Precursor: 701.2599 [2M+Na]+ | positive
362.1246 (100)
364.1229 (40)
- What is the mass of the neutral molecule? 339.1350
- Based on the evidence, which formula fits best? C16H22ClN3O3
- Which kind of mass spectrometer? Bruker timsTOF Pro 2
- Energy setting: 60 eV
- Collision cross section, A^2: 253.8
